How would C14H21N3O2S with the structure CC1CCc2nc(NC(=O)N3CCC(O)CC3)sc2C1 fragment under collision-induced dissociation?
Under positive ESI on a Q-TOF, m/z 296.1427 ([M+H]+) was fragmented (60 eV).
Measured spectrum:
• 153.013 100
• 195.060 55
• 138.997 24
• 84.081 22
• 91.055 8
• 93.070 7
• 77.039 6
• 85.970 6
• 155.009 5
• 197.056 5
CCS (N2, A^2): 173.8
